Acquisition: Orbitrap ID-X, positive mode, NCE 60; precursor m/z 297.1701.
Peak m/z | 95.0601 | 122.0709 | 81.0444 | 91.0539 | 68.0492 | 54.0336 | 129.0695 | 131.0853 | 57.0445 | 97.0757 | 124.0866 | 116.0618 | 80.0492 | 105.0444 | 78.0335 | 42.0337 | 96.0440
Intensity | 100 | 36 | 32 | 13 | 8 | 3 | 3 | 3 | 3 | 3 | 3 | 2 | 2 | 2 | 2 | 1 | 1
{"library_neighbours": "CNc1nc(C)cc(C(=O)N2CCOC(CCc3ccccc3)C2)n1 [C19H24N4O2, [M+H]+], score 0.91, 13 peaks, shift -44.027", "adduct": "[M+H]+", "formula": "C17H20N4O", "fragments": "131.0853 C10H11+; 129.0695 C10H9+; 122.0709 C6H8N3+; 95.0601 C5H7N2+; 91.0539 C7H7+; 68.0492 C4H6N+; 54.0336 C3H4N+", "diagnostic_ions": "91.0539 = benzyl/tropylium", "smiles": "CNc1nc(C)cc(C(=O)N2CCC(c3ccccc3)C2)n1"}
